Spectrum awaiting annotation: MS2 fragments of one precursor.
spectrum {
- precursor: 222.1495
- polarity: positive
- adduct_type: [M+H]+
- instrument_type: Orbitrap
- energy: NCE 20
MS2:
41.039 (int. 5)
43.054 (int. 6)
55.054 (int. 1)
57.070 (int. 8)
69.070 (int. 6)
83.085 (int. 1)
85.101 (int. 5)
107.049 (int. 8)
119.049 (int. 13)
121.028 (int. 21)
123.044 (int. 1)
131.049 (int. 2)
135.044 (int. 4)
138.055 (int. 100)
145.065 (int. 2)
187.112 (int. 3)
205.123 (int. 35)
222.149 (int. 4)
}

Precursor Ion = C13H20NO2+
Fragments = 205.123 C13H17O2+, 138.055 C7H8NO2+, 121.028 C7H5O2+
Diagnostic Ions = 57.070 = butyl cation
Formula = C13H19NO2
Groups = amide; benzene ring
Smiles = CCCCCCOc1ccccc1C(N)=O
Name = exalamide
